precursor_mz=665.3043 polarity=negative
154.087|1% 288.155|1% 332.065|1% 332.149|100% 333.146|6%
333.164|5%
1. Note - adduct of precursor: [2M-H]-
2. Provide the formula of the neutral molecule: C16H22F3NO3
3. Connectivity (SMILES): O=C(O)C1CC12CCN(C(=O)C1CCCC(C(F)(F)F)C1)CC2
4. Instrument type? Bruker timsTOF Pro 2
5. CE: 40 eV
6. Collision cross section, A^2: 246.7
